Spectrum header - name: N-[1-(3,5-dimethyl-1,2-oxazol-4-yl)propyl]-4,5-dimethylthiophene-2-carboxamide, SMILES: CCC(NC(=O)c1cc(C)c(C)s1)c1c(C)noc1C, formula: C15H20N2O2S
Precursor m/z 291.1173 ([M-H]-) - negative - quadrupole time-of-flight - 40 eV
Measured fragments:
70.9958  6
96.0043  8
111.0278  100
